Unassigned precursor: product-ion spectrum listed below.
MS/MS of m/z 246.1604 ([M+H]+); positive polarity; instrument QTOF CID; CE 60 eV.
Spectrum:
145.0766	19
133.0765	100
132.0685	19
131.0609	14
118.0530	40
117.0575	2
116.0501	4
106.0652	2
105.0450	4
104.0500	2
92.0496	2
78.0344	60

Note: [M+H]+ assumed; M = 246.1604 - 1.0073 = 245.1531 Da.
Searched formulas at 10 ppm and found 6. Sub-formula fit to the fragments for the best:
C14H19N3O +1.3 ppm, 100%
C11H20FN3O2 -3.4 ppm, 0%
C12H24NO2P -5.5 ppm, 0%
C9H19F4N3 +6.6 ppm, 0%
C7H16FN9 +7.6 ppm, 98%
Both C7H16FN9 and C14H19N3O rationalize the MS/MS pattern to the same extent, and the correct formula is C14H19N3O (+1.3 ppm, RDBE 7).
Peak-by-peak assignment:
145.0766 C9H9N2+, loss of C5H11NO
133.0765 C8H9N2+, loss of C6H11NO
132.0685 C8H8N2+, loss of C6H12NO
131.0609 C8H7N2+, loss of C6H13NO
118.0530 C7H6N2+, loss of C7H14NO
Fragments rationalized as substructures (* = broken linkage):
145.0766 *Cc1c(C)nc2ccccn12
133.0765 *c1c(C)nc2ccccn12
132.0685 *c1c(C)nc2ccccn12
131.0609 *c1c(C)nc2ccccn12
The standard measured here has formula C14H19N3O and structure Cc1nc2ccccn2c1CNC1CCOCC1.
